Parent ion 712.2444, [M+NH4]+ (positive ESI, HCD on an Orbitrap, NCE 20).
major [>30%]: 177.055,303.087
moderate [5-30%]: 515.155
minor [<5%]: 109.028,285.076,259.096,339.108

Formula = C32H38O17
Class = Hydroxycinnamic acids and derivatives
Smiles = O1C(COC(=O)C=Cc2ccc(O)c(OC)c2)C(O)C(OC(=O)C=Cc2ccc(O)c(OC)c2)C1(CO)OC1OC(CO)C(O)C(O)C1O
Name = helonioside A
Reported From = Smilax china, Smilax bracteata, among others
